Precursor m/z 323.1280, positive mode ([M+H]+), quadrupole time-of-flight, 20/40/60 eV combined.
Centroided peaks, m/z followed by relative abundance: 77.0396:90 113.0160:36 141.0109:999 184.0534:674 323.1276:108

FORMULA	C15H19ClN4O2
RDBE	8
SMILES	CN(Cc1cc(O)ccc1Cl)Cc1nnc2n1CCOCC2
